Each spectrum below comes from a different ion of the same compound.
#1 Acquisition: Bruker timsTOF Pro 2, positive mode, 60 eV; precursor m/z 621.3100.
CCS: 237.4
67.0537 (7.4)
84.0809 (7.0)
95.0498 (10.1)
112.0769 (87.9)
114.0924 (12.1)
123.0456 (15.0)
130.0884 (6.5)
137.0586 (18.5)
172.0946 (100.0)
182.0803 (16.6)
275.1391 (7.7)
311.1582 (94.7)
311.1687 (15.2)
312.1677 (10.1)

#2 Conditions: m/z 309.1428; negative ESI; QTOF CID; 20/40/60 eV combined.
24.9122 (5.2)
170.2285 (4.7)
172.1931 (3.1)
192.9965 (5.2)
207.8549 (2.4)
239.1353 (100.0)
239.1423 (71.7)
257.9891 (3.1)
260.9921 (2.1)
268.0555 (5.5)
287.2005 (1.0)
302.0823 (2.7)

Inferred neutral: 310.1514 from 621.3100 as [2M+H]+; 310.1501 from 309.1428 as [M-H]-
Formula	C13H21F3N2O3
Fragments	from the [2M+H]+ precursor, 311.1582 C13H22F3N2O3+, 182.0803 C9H12NO3+, 172.0946 C6H13F3NO+, 137.0586 C8H9O2+, 112.0769 C6H10NO+
Smiles	CC(C)C(NC(=O)C1CCCCC(=O)N1)C(O)C(F)(F)F
